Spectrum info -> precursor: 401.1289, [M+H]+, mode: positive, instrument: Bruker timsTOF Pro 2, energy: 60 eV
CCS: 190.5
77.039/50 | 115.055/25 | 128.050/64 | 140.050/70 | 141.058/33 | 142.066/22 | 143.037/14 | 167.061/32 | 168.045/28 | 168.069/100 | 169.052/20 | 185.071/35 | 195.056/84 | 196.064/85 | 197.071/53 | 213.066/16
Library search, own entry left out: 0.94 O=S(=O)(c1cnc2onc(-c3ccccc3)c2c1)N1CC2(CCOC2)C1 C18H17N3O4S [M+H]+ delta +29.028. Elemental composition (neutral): C19H20N4O4S. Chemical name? 4-({3-phenyl-[1,2]oxazolo[5,4-b]pyridin-5-yl}sulfonyl)-3-(propan-2-yl)piperazin-2-one. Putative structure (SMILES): CC(C)C1C(=O)NCCN1S(=O)(=O)c1cnc2onc(-c3ccccc3)c2c1.
